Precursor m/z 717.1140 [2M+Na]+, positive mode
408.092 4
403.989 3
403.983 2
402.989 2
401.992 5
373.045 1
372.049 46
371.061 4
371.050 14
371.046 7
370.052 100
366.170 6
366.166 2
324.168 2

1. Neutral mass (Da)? 347.0608
2. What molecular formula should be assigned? C15H14ClN5OS
3. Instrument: Bruker timsTOF Pro 2
4. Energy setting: 40 eV
5. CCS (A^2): 244.1
